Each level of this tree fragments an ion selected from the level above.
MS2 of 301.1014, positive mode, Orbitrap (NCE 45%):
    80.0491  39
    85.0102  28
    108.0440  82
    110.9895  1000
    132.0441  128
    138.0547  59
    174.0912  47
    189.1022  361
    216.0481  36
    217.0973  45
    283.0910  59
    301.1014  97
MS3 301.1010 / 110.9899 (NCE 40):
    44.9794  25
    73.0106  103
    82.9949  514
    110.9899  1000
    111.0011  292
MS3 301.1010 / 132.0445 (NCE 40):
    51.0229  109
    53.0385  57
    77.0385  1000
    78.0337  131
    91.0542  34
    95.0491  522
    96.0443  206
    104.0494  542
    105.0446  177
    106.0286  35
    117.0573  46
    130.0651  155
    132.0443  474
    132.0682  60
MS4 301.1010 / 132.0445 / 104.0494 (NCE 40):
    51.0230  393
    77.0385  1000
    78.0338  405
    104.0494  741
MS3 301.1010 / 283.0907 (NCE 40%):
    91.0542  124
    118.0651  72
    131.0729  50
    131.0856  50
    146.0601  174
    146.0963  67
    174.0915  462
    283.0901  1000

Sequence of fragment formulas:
C16H17N2O2S+, minus C11H14N2O gives C5H3OS+
C16H17N2O2S+, minus C8H11NOS gives C8H6NO+, minus CO gives C7H6N+
C16H17N2O2S+, minus H2O gives C16H15N2OS+
What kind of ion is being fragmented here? [M+H]+. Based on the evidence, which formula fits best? C16H16N2O2S. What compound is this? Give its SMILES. Cc1cc(NC(=O)c2ccsc2)ccc1N1CCCC1=O.
